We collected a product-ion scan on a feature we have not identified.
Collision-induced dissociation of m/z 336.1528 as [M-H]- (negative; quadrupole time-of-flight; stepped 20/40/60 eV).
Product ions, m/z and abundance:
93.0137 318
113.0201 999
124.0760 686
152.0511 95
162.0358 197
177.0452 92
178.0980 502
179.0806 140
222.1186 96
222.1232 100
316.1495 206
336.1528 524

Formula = C17H21F2N3O2
Smiles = CC(NC(=O)NCc1nc(C(C)(C)C)co1)c1cccc(F)c1F
